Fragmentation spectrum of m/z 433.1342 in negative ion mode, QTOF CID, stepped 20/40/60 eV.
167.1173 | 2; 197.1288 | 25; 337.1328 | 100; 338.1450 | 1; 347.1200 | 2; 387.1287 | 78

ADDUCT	[M+HCOO]-
CANDIDATE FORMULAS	C18H23ClF2N2O3 (-1.4 ppm), C15H30Cl2N2O3S (+1.5 ppm), C16H22ClF5N2O (+4.9 ppm), C23H21N2O2P (+5.0 ppm), C13H19F2N8O2P (+6.0 ppm); 125 CHNOPSFCl formulas within 10 ppm
FORMULA	C18H23ClF2N2O3
FRAGMENTS	387.1287 C18H22ClF2N2O3-, 337.1328 C17H22ClN2O3-, 197.1288 C10H17N2O2-
GROUPS	amide, tertiary amine, benzene ring, morpholine, aryl chloride
SMILES	O=C(NCc1cc(Cl)ccc1OC(F)F)C1COCCN1C1CCCC1
